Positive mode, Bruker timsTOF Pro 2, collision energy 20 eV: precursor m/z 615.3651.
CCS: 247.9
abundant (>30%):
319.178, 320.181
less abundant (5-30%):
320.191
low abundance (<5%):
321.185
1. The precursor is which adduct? [2M+Na]+
2. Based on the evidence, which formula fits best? C19H24N2O
